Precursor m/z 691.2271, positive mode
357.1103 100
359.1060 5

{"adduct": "[2M+Na]+", "neutral_mass": "334.1197", "formula": "C16H19ClN4O2", "precursor_ion": "C32H38Cl2N8NaO4+", "instrument": "Bruker timsTOF Pro 2", "collision_energy": "40 eV", "ccs": "262.7"}
